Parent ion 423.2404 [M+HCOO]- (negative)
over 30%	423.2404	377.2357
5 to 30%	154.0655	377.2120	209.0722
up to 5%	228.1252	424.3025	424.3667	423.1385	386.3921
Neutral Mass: 378.2420
Candidate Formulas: C23H30N4O (+0.6 ppm), C21H35N2O2P (-3.7 ppm), C18H36FN2O3P (-6.8 ppm); 29 CHNOPSFCl formulas within 10 ppm
Formula: C23H30N4O
Fragments: 377.2357 C23H29N4O-; 209.0722 C13H9N2O-; 154.0655 C11H8N-
Smiles: O=C(NCc1cccc(-c2cccnc2)c1)NC1CCN(C2CCCCC2)C1
Instrument: Bruker timsTOF Pro 2
Collision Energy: 20/40/60 eV combined
Ccs: 208.4
